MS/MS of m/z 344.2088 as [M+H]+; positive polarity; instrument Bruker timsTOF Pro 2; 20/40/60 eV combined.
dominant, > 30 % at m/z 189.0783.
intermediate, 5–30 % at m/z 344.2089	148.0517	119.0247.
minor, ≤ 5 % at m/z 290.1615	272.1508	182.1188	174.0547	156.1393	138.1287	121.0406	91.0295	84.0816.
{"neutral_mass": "343.2008", "precursor_ion": "C18H26N5O2+", "fragments": "189.0783 C9H9N4O+, 156.1393 C9H18NO+, 138.1287 C9H16N+, 84.0816 C5H10N+", "diagnostic_ions": "84.0816 = tetrahydropyridinium (piperidine type)", "formula": "C18H25N5O2", "rdbe": "9", "groups": "urea; pyridine; piperidine; pyrazole", "smiles": "Cc1nn(C)c2ncc(NC(=O)N3CCC(OC4CCC4)CC3)cc12"}
